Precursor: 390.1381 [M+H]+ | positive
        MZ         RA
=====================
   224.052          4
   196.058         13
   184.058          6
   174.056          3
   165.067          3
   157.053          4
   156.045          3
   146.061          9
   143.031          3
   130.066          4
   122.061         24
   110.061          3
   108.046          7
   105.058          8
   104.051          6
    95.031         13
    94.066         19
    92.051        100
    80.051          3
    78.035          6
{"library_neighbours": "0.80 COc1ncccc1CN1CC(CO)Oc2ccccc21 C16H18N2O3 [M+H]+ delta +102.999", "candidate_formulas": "C15H26F3NO3S2 (+0.5 ppm), C18H17F2N5O3 (+2.3 ppm), C12H19F4N5O5 (-3.6 ppm), C18H26ClFNO3P (-3.8 ppm), C23H17F2N3O (-8.1 ppm); 119 CHNOPSFCl formulas within 10 ppm", "formula": "C18H17F2N5O3", "groups": "amide, methoxy, benzene ring, pyridine", "smiles": "COc1ncccc1CNC(=O)c1nnn(-c2ccc(OC(F)F)cc2)c1C", "name": "1-[4-(difluoromethoxy)phenyl]-N-[(2-methoxypyridin-3-yl)methyl]-5-methyl-1H-1,2,3-triazole-4-carboxamide", "instrument": "Bruker timsTOF Pro 2", "collision_energy": "60 eV", "ccs": "201.9"}
